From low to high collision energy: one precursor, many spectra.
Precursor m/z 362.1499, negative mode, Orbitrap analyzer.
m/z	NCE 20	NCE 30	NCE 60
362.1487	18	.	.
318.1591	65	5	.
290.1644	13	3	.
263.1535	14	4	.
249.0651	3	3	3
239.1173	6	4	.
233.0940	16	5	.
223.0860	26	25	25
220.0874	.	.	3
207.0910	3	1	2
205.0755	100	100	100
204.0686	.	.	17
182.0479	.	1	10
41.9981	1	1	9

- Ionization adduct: [M-H]-
- what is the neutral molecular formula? C21H21N3O3
- What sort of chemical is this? Amino acids, peptides, and analogues
- Connectivity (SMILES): CC(C)CC(NC(=O)c1cc(-c2ccccn2)nc2ccccc12)C(=O)O
